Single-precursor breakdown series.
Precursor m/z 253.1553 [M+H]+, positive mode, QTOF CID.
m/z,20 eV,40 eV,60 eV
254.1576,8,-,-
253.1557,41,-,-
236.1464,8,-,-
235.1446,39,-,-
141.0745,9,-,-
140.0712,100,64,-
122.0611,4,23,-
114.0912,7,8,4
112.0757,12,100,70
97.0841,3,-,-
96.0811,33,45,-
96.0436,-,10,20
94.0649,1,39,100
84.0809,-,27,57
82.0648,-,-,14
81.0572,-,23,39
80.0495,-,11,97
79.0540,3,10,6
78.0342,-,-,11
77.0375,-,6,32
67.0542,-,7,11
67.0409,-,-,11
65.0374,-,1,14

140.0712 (C7H10NO2+) dominates at low energy and 94.0649 (C6H8N+) at high energy.
Question: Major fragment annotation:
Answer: 235.1446 C13H19N2O2+; 140.0712 C7H10NO2+; 122.0611 C7H8NO+; 112.0757 C6H10NO+; 96.0811 C6H10N+; 96.0436 C5H6NO+; 94.0649 C6H8N+; 84.0809 C5H10N+
Question: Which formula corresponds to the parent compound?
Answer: C13H20N2O3
Question: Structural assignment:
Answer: CN1CCC(C(=O)N2CC(O)(C3CC3)C2)CC1=O
